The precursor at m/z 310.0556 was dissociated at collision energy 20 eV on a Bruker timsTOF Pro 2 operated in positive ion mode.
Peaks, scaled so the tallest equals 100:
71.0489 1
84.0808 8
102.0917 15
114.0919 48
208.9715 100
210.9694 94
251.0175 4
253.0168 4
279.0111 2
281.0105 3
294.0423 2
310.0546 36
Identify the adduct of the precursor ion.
[M+H]+
Which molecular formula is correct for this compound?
C13H16BrN3O
Top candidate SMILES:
CNC(=O)C(C)(C)CNc1ccc(Br)cc1C#N
Name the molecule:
3-[(4-bromo-2-cyanophenyl)amino]-N,2,2-trimethylpropanamide
